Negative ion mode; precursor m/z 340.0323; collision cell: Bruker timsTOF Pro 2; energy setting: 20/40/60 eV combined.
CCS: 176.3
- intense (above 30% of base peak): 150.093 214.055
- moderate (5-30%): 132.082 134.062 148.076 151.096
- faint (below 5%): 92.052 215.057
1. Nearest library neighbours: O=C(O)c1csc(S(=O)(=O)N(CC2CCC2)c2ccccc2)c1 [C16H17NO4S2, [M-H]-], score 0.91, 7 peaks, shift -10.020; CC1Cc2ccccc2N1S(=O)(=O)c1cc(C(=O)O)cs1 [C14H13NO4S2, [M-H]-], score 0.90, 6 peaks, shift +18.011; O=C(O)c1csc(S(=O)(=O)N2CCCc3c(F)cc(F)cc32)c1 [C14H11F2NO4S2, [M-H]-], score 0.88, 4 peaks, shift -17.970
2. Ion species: [M-H]-
3. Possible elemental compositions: C14H15NO5S2 (+1.2 ppm), C10H11F3N3O5P (+2.2 ppm), C12H7ClF3N7 (-2.3 ppm); 105 CHNOPSFCl formulas within 10 ppm
4. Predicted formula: C14H15NO5S2
5. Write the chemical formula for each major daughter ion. 214.055 C9H12NO3S-; 150.093 C9H12NO-; 148.076 C9H10NO-; 134.062 C8H8NO-; 132.082 C9H10N-
6. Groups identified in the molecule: carboxylic acid, alcohol, aniline nitrogen, sulfonamide, benzene ring, thiophene
7. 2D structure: CC(O)CN(c1ccccc1)S(=O)(=O)c1cc(C(=O)O)cs1
